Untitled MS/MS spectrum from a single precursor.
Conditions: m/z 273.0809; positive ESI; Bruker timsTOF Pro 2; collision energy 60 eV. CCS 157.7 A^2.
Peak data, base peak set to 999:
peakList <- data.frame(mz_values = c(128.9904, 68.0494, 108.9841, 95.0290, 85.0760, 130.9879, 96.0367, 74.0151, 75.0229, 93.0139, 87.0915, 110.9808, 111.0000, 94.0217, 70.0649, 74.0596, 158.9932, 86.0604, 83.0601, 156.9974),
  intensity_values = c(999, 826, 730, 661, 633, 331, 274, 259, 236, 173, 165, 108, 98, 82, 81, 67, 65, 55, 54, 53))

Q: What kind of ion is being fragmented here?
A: [M+H]+
Q: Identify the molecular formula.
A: C12H14ClFN2O2
Q: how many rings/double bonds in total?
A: 6
Q: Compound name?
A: 2-(2-chloro-4-fluorophenoxy)-1-(piperazin-1-yl)ethan-1-one
Q: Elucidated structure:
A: O=C(COc1ccc(F)cc1Cl)N1CCNCC1
